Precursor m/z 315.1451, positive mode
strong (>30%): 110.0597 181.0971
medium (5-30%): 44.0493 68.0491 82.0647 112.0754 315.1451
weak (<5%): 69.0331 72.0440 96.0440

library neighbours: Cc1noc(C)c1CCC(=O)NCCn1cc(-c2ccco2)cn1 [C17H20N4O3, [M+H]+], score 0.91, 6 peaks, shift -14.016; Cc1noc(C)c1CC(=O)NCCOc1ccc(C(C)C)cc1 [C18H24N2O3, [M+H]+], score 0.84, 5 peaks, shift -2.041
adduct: [M+H]+
formula: C16H18N4O3
fragments: 181.0971 C9H13N2O2+; 112.0754 C6H10NO+; 110.0597 C6H8NO+; 82.0647 C5H8N+; 72.0440 C3H6NO+; 68.0491 C4H6N+; 44.0493 C2H6N+
smiles: Cc1noc(C)c1CC(=O)NCCn1cc(-c2ccoc2)cn1
instrument: Orbitrap ID-X
collision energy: merged NCE 20/30/60
